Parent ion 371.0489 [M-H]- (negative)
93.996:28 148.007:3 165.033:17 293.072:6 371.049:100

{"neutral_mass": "372.0562", "candidate_formulas": "C13H16N4O5S2 (-0.1 ppm), C11H15F6O5P (+0.1 ppm), C14H17F4O3PS (-2.8 ppm), C13H20Cl2FN2O3P (-2.9 ppm); 86 CHNOPSFCl formulas within 5 ppm", "formula": "C13H16N4O5S2", "fragments": "293.072 C12H13N4O3S-, 165.033 C4H9N2O3S-, 93.996 CH4NO2S-", "smiles": "CS(=O)(=O)NC(=O)CCNC(=O)CCc1nc(-c2ccsc2)no1", "instrument": "Orbitrap ID-X", "collision_energy": "20% (normalized)"}
